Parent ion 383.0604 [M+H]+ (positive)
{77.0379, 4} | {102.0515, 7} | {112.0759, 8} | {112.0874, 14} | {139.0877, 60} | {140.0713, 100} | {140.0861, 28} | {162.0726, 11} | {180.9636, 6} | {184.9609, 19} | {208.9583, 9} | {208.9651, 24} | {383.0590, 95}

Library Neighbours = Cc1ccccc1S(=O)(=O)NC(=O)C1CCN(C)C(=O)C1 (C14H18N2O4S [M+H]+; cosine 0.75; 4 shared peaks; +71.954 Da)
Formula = C16H19BrN2O4
Fragments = 140.0713 C7H10NO2+; 139.0877 C7H11N2O+; 112.0759 C6H10NO+
Smiles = C(=O)(NC(CC(=O)O)c1cccc(Br)c1)C1CCN(C)C(=O)C1
Instrument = Bruker timsTOF Pro 2
Collision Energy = 20/40/60 eV combined
Ccs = 180.3
